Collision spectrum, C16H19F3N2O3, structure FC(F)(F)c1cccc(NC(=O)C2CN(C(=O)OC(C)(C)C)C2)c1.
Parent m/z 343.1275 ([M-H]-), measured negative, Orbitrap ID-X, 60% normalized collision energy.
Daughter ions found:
41.003 <0.04> [C2HO-] 41.998 <0.27> [CNO-] 57.034 <0.04> [C3H5O-] 160.038 <0.37> [C7H5F3N-] 214.048 <1.00> [C10H7F3NO-] 243.075 <0.33> [C11H10F3N2O-]
